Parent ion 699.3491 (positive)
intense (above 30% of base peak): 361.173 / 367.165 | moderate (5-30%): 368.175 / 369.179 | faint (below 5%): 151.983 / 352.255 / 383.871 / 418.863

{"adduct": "[2M+Na]+", "formula": "C18H24F2N2O2", "instrument": "Bruker timsTOF Pro 2", "collision_energy": "20 eV", "ccs": "260.3"}
